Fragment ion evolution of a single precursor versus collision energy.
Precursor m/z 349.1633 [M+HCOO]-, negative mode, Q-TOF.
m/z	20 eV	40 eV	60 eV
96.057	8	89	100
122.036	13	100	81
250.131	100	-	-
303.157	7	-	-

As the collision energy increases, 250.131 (C11H16N5O2-) gives way to 96.057 (C4H6N3-) as the dominant ion.
Which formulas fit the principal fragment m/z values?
250.131 C11H16N5O2-, 122.036 C5H4N3O-, 96.057 C4H6N3-
What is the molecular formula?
C14H20N6O2
Output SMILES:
Cc1cc(NC(=O)NCC2CC(=O)N(C)C2)nn1CCC#N
